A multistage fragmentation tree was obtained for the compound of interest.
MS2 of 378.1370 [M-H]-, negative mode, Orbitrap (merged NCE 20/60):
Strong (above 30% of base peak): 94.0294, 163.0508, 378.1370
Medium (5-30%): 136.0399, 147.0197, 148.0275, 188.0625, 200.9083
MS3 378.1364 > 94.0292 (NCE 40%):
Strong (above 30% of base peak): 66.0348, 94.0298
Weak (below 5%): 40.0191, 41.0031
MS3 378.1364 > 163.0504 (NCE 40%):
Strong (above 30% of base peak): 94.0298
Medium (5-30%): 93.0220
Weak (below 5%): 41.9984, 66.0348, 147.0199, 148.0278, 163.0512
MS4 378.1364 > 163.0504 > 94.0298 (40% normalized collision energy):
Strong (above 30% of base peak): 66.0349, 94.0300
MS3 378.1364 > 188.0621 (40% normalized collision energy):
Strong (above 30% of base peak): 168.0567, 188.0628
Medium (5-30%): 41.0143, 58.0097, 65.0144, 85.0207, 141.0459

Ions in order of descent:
C20H17FN5O2- -(C15H13FN4O)-> C5H4NO-
C20H17FN5O2- -(C12H10FN3)-> C8H7N2O2- -(C3H3NO)-> C5H4NO-
C20H17FN5O2- -(C10H10N2O2)-> C10H7FN3-
- MolecularFormula: C20H18FN5O2
- Structure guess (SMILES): O=C(c1cncc(O)c1)N1CCN(c2ncnc(-c3ccccc3)c2F)CC1
